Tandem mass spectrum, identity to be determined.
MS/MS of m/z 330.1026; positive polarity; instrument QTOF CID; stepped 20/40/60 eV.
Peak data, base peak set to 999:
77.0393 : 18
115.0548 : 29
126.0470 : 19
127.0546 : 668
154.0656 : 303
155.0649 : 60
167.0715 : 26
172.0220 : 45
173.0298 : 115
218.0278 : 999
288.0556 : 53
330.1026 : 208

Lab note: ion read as [M+H]+, so M = 330.1026 - 1.0073 = 329.0953 Da.
The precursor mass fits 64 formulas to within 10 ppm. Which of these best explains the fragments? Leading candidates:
C12H16FN5O3S -1.4 ppm, 100%
C15H15N5O2S +2.1 ppm, 100%
C13H20N3O3PS -3.0 ppm, 100%
C8H18ClFN7O2P +6.4 ppm, 99%
Equal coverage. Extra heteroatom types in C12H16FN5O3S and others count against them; C15H15N5O2S stands (+2.1 ppm, RDBE 11).
Fragment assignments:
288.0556 C12H10N5O2S+, loss of propene (C3H6)
218.0278 C11H8NO2S+, loss of C4H8N4
173.0298 C10H7NS+, loss of C5H9N4O2
172.0220 C10H6NS+, loss of C5H10N4O2
154.0656 C11H8N+, loss of C4H8N4O2S
127.0546 C10H7+, loss of C5H9N5O2S
Solution: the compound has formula C15H15N5O2S and SMILES CCCn1nnnc1CN1c2cccc3cccc(c23)S1(=O)=O.
